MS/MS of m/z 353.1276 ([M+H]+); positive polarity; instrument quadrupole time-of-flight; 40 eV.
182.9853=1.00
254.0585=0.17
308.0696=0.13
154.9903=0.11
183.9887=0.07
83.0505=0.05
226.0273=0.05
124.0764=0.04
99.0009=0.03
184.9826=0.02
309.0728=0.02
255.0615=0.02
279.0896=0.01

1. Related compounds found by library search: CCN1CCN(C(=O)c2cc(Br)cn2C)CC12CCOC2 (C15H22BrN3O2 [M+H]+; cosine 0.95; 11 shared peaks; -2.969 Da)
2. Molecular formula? C17H21ClN2O4
3. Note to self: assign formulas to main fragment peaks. 308.0696 C15H15ClNO4+, 254.0585 C12H13ClNO3+, 182.9853 C8H4ClO3+
4. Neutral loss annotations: C2H7N (dimethylamine or ethylamine) to 308.0696
5. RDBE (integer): 8
6. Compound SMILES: CCN1CCN(C(=O)c2cc(Cl)c3c(c2)OCO3)CC12CCOC2
